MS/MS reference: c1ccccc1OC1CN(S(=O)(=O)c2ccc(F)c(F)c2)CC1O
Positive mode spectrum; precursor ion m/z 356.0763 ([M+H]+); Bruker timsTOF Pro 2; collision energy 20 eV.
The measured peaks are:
<pre>
#1 133.065: 12% [C9H9O+]
#2 145.065: 93% [C10H9O+]
#3 160.076: 25% [C10H10NO+]
#4 161.084: 87% [C10H11NO+]
#5 176.983: 60% [C6H3F2O2S+]
#6 244.024: 42% [C10H8F2NO2S+]
#7 262.035: 100% [C10H10F2NO3S+]
#8 356.077: 96% [C16H16F2NO4S+]
</pre>
